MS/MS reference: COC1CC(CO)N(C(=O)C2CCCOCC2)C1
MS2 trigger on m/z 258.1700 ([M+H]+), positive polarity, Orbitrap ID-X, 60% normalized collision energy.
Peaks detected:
| m/z | rel. int. | ion |
|---|---|---|
| 132.101 | 10 | C6H14NO2+ |
| 114.091 | 9 | C6H12NO+ |
| 100.075 | 10 | C5H10NO+ |
| 83.049 | 14 | C5H7O+ |
| 82.065 | 24 | C5H8N+ |
| 81.069 | 100 | C6H9+ |
| 79.054 | 34 | C6H7+ |
| 55.054 | 35 | C4H7+ |
